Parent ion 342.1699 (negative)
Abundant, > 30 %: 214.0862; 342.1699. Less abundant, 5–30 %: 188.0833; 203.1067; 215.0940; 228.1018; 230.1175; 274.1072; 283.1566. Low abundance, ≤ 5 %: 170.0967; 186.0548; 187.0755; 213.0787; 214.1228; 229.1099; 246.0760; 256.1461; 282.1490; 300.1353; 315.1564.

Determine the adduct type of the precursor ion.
[M-H]-
Which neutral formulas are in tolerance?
C10H27Cl2N9 (+1.5 ppm), C14H30ClNO6 (+2.9 ppm), C20H25NO4 (-3.4 ppm); 19 CHNOPSFCl formulas within 5 ppm
Neutral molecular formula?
C20H25NO4
What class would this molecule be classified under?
Benzenoids > Phenol ethers > Anisoles
Putative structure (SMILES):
C1CCCC1Oc1cc(C2(C#N)CCC(C(=O)O)CC2)ccc1OC
Name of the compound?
Cilomilast
Instrument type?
Orbitrap ID-X
Collision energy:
NCE 45
